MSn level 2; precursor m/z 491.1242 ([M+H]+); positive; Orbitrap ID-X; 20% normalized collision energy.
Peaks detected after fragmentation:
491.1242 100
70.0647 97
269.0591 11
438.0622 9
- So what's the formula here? C24H21F3N2O4S
- Name: TBOPP
- Enter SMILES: O=C(Cn1cc(S(=O)(=O)N2CCCC2)ccc1=O)c1ccc(-c2cccc(C(F)(F)F)c2)cc1
